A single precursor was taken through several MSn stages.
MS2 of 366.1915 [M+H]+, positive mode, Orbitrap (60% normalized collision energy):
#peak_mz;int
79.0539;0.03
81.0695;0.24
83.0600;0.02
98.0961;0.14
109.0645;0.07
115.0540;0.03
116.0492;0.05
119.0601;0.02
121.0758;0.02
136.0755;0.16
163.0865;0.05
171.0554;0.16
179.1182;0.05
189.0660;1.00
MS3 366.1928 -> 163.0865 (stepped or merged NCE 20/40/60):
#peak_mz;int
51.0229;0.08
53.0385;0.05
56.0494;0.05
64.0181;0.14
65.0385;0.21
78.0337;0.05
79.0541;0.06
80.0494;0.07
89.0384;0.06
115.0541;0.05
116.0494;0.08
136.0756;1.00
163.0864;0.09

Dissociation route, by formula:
C20H24N5O2+ -(C11H13N3O)-> C9H11N2O+
Q: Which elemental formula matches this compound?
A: C20H23N5O2
Q: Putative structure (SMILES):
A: o1nc(CC)nc1C1(NC(=O)c2cc(-c3ccccc3)n[nH]2)CCCCC1
Q: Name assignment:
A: N-[1-(3-ETHYL-1,2,4-OXADIAZOL-5-YL)CYCLOHEXYL]-3-PHENYL-1H-PYRAZOLE-5-CARBOXAMIDE
